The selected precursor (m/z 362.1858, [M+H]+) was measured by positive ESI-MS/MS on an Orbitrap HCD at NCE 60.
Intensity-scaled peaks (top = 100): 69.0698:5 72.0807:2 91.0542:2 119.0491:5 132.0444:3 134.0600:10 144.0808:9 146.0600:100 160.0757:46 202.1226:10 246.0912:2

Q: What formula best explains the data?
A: C22H23N3O2
Q: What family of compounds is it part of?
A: Organic acids and derivatives > Carboxylic acids and derivatives > Amino acids, peptides, and analogues
Q: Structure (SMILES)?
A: CC(C)CC(C(=O)Nc1cccc2[nH]ccc12)N1Cc2ccccc2C1=O
